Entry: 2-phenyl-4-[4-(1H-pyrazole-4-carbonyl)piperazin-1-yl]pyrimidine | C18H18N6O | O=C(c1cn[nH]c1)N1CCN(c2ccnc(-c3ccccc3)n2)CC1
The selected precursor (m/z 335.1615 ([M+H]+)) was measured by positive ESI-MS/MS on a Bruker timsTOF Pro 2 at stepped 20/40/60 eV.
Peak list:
m/z;intensité
95.024;0.368
104.050;0.025
155.061;0.038
164.082;0.264
171.090;0.033
172.088;0.047
176.119;0.024
198.103;0.201
241.145;0.235
335.163;1.000
